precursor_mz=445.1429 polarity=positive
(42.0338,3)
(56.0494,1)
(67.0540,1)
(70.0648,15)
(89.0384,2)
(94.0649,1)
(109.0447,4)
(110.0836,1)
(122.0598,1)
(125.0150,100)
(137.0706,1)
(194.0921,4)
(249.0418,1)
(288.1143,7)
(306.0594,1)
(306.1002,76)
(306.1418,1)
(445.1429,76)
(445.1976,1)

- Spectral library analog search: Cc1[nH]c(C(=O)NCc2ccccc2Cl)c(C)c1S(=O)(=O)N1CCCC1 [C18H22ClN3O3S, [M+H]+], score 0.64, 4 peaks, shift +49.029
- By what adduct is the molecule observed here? [M+H]+
- exact_mass_neutral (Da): 444.1364
- Top-ranked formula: C22H22ClFN4O3
- Do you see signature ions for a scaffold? 125.0150 = chlorobenzyl, 109.0447 = fluorobenzyl
- Any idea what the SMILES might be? O=C(CN1CCC2(CC1)NC(=O)N(Cc1ccc(Cl)cc1)C2=O)Nc1ccccc1F
- Instrument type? Orbitrap ID-X, MSn scans merged into one pseudo-MS2
- Collision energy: NCE 15/20/30/40/60 merged
